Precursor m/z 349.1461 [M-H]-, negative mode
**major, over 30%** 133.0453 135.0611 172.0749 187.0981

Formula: C20H19FN4O
Smiles: Cc1cc(C)n(-c2ccc(NC(=O)C3CC3c3ccc(F)cc3)cn2)n1
Instrument: Orbitrap ID-X
Collision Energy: 60% (normalized)
